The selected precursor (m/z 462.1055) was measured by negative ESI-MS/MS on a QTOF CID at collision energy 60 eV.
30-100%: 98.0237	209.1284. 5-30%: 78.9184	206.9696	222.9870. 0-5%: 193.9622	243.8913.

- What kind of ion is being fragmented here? [M+HCOO]-
- Determine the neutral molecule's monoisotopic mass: 417.1052
- What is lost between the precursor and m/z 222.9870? C12H17NO4
- What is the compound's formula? C20H24BrN3O2
- Which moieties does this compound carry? amide, lactam, benzene ring, indole, aryl bromide
- SMILES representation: O=C(NCc1cc2cc(Br)ccc2[nH]1)C1CC(=O)N(C2CCCCC2)C1
